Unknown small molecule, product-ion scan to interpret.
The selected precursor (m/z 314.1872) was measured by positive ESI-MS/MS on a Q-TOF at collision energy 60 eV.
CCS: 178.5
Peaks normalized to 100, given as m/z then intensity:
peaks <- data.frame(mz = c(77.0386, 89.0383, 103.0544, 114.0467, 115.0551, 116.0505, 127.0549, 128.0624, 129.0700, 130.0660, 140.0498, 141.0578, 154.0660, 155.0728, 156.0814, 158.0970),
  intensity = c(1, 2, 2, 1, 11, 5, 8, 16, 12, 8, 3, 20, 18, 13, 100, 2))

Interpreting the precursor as [M+H]+ gives M = 314.1872 - 1.0073, i.e. 313.1799 Da.
Accurate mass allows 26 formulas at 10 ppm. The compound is C18H23N3O2 (+2.9 ppm, 9 rings plus double bonds).
The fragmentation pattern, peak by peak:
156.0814 C11H10N+, loss of C7H14N2O2
155.0728 C11H9N+, loss of C7H15N2O2
154.0660 C11H8N+, loss of C7H16N2O2
141.0578 C10H7N+, loss of C8H17N2O2
130.0660 C9H8N+, loss of C9H16N2O2
127.0549 C10H7+, loss of C8H17N3O2
116.0505 C8H6N+, loss of C10H18N2O2
Proposed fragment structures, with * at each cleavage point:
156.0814 *Cc1ccc2nc(C)ccc2c1
155.0728 *Cc1ccc2nc(C)ccc2c1
154.0660 *Cc1ccc2nc(C)ccc2c1
141.0578 *c1ccc2nc(C)ccc2c1
Compound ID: 2-{3-hydroxy-1-[(2-methylquinolin-6-yl)methyl]piperidin-3-yl}acetamide; molecular formula C18H23N3O2; SMILES Cc1ccc2cc(CN3CCCC(O)(CC(N)=O)C3)ccc2n1
